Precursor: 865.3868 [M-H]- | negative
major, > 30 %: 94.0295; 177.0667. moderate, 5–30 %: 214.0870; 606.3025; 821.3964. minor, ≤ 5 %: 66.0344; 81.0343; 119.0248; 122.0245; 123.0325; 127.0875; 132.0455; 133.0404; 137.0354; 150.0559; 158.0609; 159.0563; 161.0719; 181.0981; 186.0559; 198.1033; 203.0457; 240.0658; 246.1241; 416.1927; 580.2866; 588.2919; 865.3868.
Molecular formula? C45H54N8O10. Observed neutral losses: CO2 (carbon dioxide) to 821.3964. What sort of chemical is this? Peptidomimetics / Depsipeptides. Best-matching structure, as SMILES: CCC1NC(=O)C(NC(=O)c2ncccc2O)C(C)OC(=O)C(c2ccccc2)NC(=O)C2CC(=O)CCN2C(=O)C(Cc2ccc(N(C)C)cc2)N(C)C(=O)C2CCCN2C1=O. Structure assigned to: Pristinamycin IA. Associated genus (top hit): Streptomyces. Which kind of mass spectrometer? Orbitrap ID-X. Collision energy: NCE 20/30/60 merged.
